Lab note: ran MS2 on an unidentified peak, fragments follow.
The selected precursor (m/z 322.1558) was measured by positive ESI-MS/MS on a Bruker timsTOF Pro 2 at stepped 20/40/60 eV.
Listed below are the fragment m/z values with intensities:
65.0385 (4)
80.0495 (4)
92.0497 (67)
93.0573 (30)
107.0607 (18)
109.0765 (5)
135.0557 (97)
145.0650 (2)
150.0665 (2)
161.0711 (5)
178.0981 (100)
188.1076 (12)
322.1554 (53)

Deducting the [M+H]+ adduct from the precursor gives 322.1558 - 1.0073 = 321.1485 Da.
Neutral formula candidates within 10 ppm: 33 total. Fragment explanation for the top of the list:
C16H20FN3O3 -1.1 ppm, 100%
C19H19N3O2 +2.5 ppm, 100%
C14H20ClN7 +5.1 ppm, 100%
C11H24ClN7S -5.4 ppm, 100%
C12H16FN9O +7.3 ppm, 100%
Peak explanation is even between C19H19N3O2 and C14H20ClN7. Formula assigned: C19H19N3O2 (+2.5 ppm, RDBE 12).
Annotated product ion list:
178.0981 C9H12N3O+, loss of C10H8O
135.0557 C7H7N2O+, loss of C12H13NO
107.0607 C6H7N2+, loss of C13H13NO2
93.0573 C6H7N+, loss of C13H13N2O2
92.0497 C6H6N+, loss of C13H14N2O2
Substructures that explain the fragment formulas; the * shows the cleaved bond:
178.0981 *CCNC(=O)NCc1cccnc1
135.0557 *C(=O)NCc1cccnc1
107.0607 *NCc1cccnc1
93.0573 *Cc1cccnc1
Identified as O=C(NCCOc1ccc2ccccc2c1)NCc1cccnc1 (molecular formula C19H19N3O2).
